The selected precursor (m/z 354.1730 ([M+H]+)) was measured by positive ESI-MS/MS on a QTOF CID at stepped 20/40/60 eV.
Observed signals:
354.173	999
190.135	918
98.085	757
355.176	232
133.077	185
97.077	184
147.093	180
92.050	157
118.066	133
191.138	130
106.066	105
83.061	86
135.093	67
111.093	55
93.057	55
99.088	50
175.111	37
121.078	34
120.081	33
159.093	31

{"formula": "C19H20FN5O", "smiles": "Fc1ccc(-c2noc(CN3CCN(Cc4ccccn4)CC3)n2)cc1"}
